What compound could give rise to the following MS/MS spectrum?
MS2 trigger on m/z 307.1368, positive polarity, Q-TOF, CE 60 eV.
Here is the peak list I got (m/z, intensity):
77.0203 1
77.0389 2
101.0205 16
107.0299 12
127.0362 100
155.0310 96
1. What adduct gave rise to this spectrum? [M+H]+
2. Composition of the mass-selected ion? C15H17F2N4O+
3. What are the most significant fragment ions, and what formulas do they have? 155.0310 C8H5F2O+; 127.0362 C7H5F2+
4. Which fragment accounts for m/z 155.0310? C8H5F2O+
5. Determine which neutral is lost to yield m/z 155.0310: C7H12N4
6. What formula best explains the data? C15H16F2N4O
7. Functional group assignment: amide, benzene ring, piperidine, aryl fluoride
8. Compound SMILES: Cc1cc(C(=O)N2CCCC(n3ccnn3)C2)c(F)cc1F
